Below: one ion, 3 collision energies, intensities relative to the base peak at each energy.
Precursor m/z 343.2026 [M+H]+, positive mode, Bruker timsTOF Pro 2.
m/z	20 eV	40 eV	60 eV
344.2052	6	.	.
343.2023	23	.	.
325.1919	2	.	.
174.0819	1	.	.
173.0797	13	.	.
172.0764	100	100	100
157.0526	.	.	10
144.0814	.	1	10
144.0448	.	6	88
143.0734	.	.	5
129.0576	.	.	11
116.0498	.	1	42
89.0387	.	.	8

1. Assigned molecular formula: C20H26N2O3
2. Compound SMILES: CCn1cc(C(=O)N2CCCC2C2COCCC2O)c2ccccc21
3. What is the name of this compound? 3-[1-(1-ethyl-1H-indole-3-carbonyl)pyrrolidin-2-yl]oxan-4-ol
